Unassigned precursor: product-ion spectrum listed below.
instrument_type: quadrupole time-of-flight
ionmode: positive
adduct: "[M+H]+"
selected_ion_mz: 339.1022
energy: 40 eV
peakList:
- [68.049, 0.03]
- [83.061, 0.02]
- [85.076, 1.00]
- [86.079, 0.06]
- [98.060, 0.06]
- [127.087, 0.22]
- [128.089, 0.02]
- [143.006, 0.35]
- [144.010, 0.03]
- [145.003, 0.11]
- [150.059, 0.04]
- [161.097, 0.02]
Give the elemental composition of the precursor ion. C15H17ClFN4O2+. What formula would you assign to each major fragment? 150.059 C8H7FN2+; 143.006 C7H5ClF+; 127.087 C6H11N2O+; 98.060 C5H8NO+; 85.076 C4H9N2+. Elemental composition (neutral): C15H16ClFN4O2. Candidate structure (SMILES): CC(=O)N1CCC(N)(c2nc(Cc3c(F)cccc3Cl)no2)C1. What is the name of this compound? 1-(3-amino-3-{3-[(2-chloro-6-fluorophenyl)methyl]-1,2,4-oxadiazol-5-yl}pyrrolidin-1-yl)ethan-1-one.
